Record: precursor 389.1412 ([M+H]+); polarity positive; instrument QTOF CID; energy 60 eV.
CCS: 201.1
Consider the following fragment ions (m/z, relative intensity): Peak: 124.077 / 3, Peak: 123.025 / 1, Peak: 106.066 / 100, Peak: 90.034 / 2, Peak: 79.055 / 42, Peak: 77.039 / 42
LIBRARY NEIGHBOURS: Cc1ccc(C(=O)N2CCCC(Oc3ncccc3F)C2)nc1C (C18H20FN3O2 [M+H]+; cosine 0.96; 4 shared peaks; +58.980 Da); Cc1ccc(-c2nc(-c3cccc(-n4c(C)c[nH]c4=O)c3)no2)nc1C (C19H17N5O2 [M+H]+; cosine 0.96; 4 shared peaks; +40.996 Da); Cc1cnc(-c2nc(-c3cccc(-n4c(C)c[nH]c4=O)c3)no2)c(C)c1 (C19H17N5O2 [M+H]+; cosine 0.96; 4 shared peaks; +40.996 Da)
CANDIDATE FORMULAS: C16H22ClF5N2O (-0.4 ppm), C22H17FN4O2 (+1.0 ppm), C14H30ClN2O4PS (-3.4 ppm), C25H16N4O (+3.9 ppm), C22H22F2O2S (+7.9 ppm); 131 CHNOPSFCl formulas within 10 ppm
FORMULA: C22H17FN4O2
FRAGMENTS: 79.055 C6H7+; 77.039 C6H5+
SMILES: Cc1ccc(-c2nc(-c3cccc(NC(=O)c4ccccc4F)c3)no2)nc1C
NAME: N-{3-[5-(5,6-dimethylpyridin-2-yl)-1,2,4-oxadiazol-3-yl]phenyl}-2-fluorobenzamide
